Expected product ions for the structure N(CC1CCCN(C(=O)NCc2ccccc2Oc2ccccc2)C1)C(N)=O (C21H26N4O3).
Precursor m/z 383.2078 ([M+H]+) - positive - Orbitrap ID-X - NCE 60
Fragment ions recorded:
44.0495 7 C2H6N+
55.0178 6 C3H3O+
81.0698 21 C6H9+
95.0491 9 C6H7O+
96.0808 17 C6H10N+
98.0964 17 C6H12N+
115.1230 8 C6H15N2+
124.0757 9 C7H10NO+
141.1023 41 C7H13N2O+
153.0700 21 C12H9+
154.0778 7 C12H10+
155.0856 100 C12H11+
165.0701 39 C13H9+
167.0818 8 C8H11N2O2+
181.0650 6 C13H9O+
183.0807 61 C13H11O+
